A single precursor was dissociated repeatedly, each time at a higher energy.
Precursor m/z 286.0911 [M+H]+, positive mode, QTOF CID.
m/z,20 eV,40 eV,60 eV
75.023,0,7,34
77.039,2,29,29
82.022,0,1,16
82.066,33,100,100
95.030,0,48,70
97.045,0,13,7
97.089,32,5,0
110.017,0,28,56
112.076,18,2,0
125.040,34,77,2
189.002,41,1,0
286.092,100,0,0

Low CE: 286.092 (C13H17FNO3S+) most intense. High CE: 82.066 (C5H8N+) most intense.
Question: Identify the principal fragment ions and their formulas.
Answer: 189.002 C7H6FO3S+, 125.040 C7H6FO+, 110.017 C6H3FO+, 97.089 C6H11N+, 97.045 C6H6F+, 95.030 C6H4F+, 82.066 C5H8N+, 82.022 C5H3F+
Question: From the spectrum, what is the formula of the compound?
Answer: C13H16FNO3S
Question: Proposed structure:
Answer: C#CC(C)(C)N(C)S(=O)(=O)c1ccc(F)c(OC)c1
Question: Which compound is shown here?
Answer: 4-fluoro-3-methoxy-N-methyl-N-(2-methylbut-3-yn-2-yl)benzene-1-sulfonamide
